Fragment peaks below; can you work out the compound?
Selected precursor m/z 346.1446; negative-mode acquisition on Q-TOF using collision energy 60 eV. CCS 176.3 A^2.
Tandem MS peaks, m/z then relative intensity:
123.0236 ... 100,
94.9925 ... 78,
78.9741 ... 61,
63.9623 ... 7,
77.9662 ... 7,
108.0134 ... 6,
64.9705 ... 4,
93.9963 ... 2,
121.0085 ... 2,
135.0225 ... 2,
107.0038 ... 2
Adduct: [M-H]-
Formula: C14H25N3O5S
Smiles: OC(=O)C1(COC)CCN(S(=O)(=O)N(CC)CC(C)C#N)CC1
